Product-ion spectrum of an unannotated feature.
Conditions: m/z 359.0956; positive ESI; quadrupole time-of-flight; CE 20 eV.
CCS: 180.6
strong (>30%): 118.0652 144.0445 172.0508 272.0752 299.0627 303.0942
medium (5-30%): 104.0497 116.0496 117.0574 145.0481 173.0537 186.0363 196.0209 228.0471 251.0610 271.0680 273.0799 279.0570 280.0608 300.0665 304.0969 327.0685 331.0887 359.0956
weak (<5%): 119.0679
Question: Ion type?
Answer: [M+H]+
Question: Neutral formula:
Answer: C17H12F2N4O3
Question: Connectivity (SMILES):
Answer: COC(=O)c1cc(NC(=O)c2cn(-c3ccccc3)nn2)c(F)cc1F
